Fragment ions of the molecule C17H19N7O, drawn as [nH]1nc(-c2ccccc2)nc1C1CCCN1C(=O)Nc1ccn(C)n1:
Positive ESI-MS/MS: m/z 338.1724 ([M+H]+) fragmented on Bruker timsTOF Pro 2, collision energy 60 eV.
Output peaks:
77.039 7
78.034 6
82.053 4
96.056 17
104.050 34
119.061 15
124.052 62
146.072 100
159.080 12
185.095 6
196.088 11
198.103 28
